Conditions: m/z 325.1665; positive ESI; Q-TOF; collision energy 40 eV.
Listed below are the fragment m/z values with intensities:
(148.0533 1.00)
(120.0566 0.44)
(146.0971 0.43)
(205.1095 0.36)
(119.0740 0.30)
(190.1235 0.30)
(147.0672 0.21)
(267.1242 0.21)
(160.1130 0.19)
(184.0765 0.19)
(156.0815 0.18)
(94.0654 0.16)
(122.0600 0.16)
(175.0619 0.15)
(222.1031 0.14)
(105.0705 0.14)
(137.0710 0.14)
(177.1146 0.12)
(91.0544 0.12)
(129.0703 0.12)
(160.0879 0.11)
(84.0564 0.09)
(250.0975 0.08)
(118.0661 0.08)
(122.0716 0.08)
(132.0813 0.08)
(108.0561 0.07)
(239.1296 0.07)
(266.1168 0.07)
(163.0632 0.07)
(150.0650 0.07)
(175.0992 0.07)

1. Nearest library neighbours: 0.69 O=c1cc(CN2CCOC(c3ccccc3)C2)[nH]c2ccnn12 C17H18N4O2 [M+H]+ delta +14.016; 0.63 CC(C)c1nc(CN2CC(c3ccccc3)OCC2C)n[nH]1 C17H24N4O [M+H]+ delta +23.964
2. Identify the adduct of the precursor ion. [M+H]+
3. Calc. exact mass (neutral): 324.1586
4. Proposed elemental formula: C18H20N4O2
5. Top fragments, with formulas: 205.1095 C10H13N4O+; 190.1235 C12H16NO+; 146.0971 C10H12N+; 120.0566 C6H6N3+; 119.0740 C8H9N+
6. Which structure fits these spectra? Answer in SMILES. [nH]1c(CN2CC(c3ccccc3)OCC2C)cc(=O)n2nccc12
